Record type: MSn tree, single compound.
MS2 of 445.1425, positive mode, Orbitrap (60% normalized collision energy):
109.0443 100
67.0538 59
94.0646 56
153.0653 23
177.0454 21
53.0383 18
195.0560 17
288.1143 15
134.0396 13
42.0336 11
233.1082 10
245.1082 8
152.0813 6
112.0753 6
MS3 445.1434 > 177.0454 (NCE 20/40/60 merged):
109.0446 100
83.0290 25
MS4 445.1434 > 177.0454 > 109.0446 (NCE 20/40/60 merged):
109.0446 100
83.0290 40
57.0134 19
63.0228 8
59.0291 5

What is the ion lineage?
C22H23ClFN4O3+ -(C13H17ClN2O2)-> C9H6FN2O+ -(C2N2O)-> C7H6F+
Adduct	[M+H]+
Formula	C22H22ClFN4O3
Smiles	COc1ccc(Cl)cc1NC(=O)N1CCCC(c2nnc(Cc3ccc(F)cc3)o2)C1
